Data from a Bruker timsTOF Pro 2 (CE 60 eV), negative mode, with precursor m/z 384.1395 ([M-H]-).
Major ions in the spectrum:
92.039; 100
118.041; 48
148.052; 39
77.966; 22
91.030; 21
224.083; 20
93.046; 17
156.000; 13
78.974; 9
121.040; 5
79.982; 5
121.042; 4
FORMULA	C20H23N3O3S
SMILES	NS(=O)(=O)c1ccc(C(=O)N2CC3(CCCCC3)C2c2ccccc2)nc1
